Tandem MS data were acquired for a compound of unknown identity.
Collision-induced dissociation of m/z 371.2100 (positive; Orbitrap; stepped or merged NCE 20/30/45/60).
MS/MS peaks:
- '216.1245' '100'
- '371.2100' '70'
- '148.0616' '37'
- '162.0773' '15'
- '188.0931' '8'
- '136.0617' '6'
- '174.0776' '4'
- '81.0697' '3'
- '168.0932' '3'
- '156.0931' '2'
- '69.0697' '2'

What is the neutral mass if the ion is [M+H]+? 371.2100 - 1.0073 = 370.2027 Da.
Candidates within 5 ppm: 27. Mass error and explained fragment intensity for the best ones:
C18H23FN8 -0.7 ppm, 100%
C20H26F4N2 -1.3 ppm, 68%
C15H24F2N8O -3.8 ppm, 100%
C13H26N10OS +4.2 ppm, 100%
Coverage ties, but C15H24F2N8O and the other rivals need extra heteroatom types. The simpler C18H23FN8 is right (-0.7 ppm; RDBE 11).
Fragments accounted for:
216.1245 C11H14N5+, loss of C7H10FN3
188.0931 C9H10N5+, loss of C9H14FN3
162.0773 C7H8N5+, loss of C11H16FN3
148.0616 C6H6N5+, loss of C12H18FN3
136.0617 C5H6N5+, loss of C13H18FN3; protonated adenine
Cleavage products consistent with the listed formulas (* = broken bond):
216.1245 *CC1CCN(c2ncnc3nc[nH]c23)CC1
188.0931 *CCN(CC*)c1ncnc2nc[nH]c12
136.0617 *N(*)c1ncnc2nc[nH]c12
Thus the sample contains 6-ethyl-5-fluoro-N-methyl-N-{[1-(9H-purin-6-yl)piperidin-4-yl]methyl}pyrimidin-4-amine (C18H23FN8), drawn as CCc1ncnc(N(C)CC2CCN(c3ncnc4nc[nH]c34)CC2)c1F.
